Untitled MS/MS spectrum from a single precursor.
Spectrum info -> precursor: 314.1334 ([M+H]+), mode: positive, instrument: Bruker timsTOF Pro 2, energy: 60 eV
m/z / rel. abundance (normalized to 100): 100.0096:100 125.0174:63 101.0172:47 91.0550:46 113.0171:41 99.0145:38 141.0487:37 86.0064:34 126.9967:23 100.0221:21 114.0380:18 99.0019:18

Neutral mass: 313.1249
Any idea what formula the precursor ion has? C17H20N3OS+
Annotated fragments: 125.0174 C5H5N2S+, 101.0172 C3H5N2S+, 100.0096 C3H4N2S+
Which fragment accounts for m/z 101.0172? C3H5N2S+
Which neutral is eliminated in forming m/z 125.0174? C12H15NO
Identify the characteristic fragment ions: 91.0550 = benzyl/tropylium
Write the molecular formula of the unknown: C17H19N3OS
Degrees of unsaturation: 10
Substructures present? amide, benzene ring, thiazole
SMILES: O=C(NC1CC(c2ccccc2)C1)c1cnc(NC2CC2)s1
